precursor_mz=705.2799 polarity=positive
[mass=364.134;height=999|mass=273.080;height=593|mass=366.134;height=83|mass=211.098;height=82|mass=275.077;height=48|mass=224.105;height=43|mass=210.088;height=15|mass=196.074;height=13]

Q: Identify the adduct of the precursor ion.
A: [2M+Na]+
Q: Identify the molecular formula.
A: C20H23NO2S
Q: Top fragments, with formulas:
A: 364.134 C20H23NNaO2S+; 224.105 C13H15NNaO+
Q: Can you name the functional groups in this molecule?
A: amide, benzene ring
Q: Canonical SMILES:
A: c1(C2(C(=O)NCCS(=O)Cc3ccccc3)CCC2)ccccc1
Q: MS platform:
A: Bruker timsTOF Pro 2
Q: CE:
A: 20/40/60 eV combined
Q: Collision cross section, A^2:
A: 267.6
